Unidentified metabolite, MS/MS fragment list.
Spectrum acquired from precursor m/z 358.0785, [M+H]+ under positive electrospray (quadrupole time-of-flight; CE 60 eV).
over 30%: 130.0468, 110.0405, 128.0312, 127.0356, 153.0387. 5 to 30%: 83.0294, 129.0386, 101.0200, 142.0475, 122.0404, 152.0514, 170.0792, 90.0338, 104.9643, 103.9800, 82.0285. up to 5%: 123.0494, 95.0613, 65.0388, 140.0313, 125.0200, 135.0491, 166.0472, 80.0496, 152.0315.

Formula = C13H13F2N5O3S
Smiles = O=C(CS(=O)(=O)Cc1nnnn1C1CC1)Nc1ccc(F)cc1F
